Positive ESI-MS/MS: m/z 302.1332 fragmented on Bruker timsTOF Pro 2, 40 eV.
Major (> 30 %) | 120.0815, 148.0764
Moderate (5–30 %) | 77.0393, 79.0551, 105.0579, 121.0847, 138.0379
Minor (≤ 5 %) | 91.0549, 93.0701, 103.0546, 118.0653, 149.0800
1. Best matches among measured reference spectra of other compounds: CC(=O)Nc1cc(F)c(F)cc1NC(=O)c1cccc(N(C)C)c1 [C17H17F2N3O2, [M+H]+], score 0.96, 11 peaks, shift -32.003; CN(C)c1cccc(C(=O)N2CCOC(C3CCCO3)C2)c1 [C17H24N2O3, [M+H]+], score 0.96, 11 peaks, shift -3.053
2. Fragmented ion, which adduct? [M+H]+
3. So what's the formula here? C16H19N3OS
4. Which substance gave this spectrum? N-[(2-cyclopropyl-1,3-thiazol-4-yl)methyl]-3-(dimethylamino)benzamide
5. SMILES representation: CN(C)c1cccc(C(=O)NCc2csc(C3CC3)n2)c1
